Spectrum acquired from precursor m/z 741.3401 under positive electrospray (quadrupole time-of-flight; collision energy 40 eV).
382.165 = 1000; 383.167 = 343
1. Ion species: [2M+Na]+
2. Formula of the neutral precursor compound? C21H21N5O
